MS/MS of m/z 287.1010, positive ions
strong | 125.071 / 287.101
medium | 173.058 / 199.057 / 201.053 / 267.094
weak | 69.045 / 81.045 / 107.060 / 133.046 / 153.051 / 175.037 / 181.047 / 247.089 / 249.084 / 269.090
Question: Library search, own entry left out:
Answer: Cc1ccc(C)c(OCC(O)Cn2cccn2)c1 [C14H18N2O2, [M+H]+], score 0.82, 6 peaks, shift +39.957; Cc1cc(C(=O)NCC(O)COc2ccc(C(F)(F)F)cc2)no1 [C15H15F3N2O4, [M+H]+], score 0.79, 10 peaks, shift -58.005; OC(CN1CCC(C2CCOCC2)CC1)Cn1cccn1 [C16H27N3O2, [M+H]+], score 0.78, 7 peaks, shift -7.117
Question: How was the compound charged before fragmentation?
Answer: [M+H]+
Question: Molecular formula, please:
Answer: C13H13F3N2O2
Question: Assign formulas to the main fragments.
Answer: 267.094 C13H13F2N2O2+; 201.053 C10H8F3O+; 125.071 C6H9N2O+
Question: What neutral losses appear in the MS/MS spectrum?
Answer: FH (hydrogen fluoride) to 267.094
Question: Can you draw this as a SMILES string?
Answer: OC(COc1cccc(C(F)(F)F)c1)Cn1cccn1
Question: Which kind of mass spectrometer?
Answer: Bruker timsTOF Pro 2
Question: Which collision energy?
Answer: 20 eV
Question: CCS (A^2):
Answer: 164.1
